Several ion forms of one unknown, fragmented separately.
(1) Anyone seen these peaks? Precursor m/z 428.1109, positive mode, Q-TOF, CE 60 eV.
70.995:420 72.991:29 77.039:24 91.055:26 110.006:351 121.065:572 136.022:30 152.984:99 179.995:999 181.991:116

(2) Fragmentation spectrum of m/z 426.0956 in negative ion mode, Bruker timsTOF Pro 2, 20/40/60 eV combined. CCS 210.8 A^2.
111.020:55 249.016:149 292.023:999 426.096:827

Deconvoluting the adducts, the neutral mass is 427.1036 from 428.1109 as [M+H]+; 427.1029 from 426.0956 as [M-H]-.
FORMULA	C21H21N3O3S2
FRAGMENTS	from the [M-H]- precursor, 249.016 C11H9N2OS2-; 111.020 C4H3N2O2-
SMILES	COc1ccc(CCC2(C)NC(=O)N(Cc3csc(-c4ccsc4)n3)C2=O)cc1
